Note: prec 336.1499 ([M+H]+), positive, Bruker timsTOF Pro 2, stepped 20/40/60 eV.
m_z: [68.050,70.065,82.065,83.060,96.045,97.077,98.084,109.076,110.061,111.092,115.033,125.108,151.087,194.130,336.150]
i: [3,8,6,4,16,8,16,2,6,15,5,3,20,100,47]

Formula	C15H21N5O2S
Smiles	C1CN(Cc2cc(C)no2)CCN1CC(=O)Nc1nc(C)cs1
